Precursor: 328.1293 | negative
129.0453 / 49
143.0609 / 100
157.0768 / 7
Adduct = [M-H]-
Neutral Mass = 329.1376
Formula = C17H19N3O4
Groups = carboxylic acid; amide; pyridine
Smiles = O=C(O)CCN(C(=O)c1nccc2cccnc12)C1CCOCC1
Instrument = Orbitrap ID-X
Collision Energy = 60% (normalized)
